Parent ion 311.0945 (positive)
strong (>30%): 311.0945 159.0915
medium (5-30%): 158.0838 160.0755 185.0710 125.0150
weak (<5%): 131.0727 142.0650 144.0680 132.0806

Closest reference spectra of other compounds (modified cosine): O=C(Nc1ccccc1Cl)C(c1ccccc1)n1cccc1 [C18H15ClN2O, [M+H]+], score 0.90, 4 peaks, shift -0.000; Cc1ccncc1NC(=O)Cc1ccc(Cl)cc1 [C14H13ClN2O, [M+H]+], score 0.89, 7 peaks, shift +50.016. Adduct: [M+H]+. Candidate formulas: C13H20F2O2S2 (-0.2 ppm), C18H15ClN2O (-0.2 ppm), C12H16F2O7 (+2.6 ppm), C8H18N6O3S2 (-3.1 ppm); 30 CHNOPSFCl formulas within 5 ppm. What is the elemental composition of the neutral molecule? C18H15ClN2O. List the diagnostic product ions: 125.0150 = chlorobenzyl. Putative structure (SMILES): Cc1ccc2c(NC(=O)Cc3ccc(Cl)cc3)cccc2n1. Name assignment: 2-(4-chlorophenyl)-N-(2-methylquinolin-5-yl)acetamide. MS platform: Orbitrap ID-X. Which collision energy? merged NCE 20/60.
